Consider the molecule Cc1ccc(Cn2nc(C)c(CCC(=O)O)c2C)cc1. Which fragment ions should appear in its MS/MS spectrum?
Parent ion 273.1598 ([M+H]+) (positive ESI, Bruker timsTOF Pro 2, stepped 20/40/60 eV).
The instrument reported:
strong (>30%): 105.071
medium (5-30%): 77.039 79.055 103.055 273.161
CCS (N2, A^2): 164.4
